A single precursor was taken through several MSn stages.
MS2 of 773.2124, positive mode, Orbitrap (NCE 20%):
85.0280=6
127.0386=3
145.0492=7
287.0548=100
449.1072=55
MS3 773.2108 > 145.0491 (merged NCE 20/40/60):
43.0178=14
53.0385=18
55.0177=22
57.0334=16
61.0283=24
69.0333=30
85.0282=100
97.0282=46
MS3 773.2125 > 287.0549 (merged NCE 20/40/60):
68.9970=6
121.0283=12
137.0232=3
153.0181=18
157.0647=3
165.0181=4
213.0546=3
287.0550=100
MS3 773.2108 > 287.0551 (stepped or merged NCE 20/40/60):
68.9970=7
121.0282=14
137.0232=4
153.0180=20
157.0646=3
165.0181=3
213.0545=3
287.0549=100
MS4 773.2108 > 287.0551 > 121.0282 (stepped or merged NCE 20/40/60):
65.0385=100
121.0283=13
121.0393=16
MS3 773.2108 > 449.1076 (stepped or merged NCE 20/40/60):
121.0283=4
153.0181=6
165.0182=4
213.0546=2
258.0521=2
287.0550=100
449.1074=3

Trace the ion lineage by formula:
C33H41O21+ -(C27H32O17)-> C6H9O4+
C33H41O21+ -(C18H30O15)-> C15H11O6+
C33H41O21+ -(C18H30O15)-> C15H11O6+
C33H41O21+ -(C12H20O10)-> C21H21O11+
ADDUCT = [M+H]+
FORMULA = C33H40O21
CLASS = Flavonoids
NP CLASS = Shikimates and Phenylpropanoids / Flavonoids / Flavonols
SMILES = O=c1c(OC2OC(CO)C(O)C(O)C2OC2OC(CO)C(O)C(O)C2O)c(-c2ccc(O)cc2)oc2cc(OC3OC(CO)C(O)C(O)C3O)cc(O)c12
NAME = Kaempferol 3-sophoroside-7-glucoside
REPORTED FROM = Equisetum ramosissimum, Crocus sativus, Brassica napus, Equisetum hyemale and 3 more
